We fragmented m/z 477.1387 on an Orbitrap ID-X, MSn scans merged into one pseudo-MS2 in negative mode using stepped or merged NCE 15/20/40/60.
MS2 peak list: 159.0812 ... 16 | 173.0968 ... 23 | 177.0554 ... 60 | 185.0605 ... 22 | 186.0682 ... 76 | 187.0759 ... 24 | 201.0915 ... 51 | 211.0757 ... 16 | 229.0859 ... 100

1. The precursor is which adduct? [M+HCOO]-
2. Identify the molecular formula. C22H24O9
3. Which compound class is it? Terpene lactones
4. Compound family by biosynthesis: Terpenoids / Sesquiterpenoids / Guaiane sesquiterpenoids
5. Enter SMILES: C=C1C(=O)OC2C1C(OC(=O)C(=CC)COC(C)=O)C(O)C(C)=C1C(=O)C3OC3(C)C12
6. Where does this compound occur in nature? Lasiolaena santosii
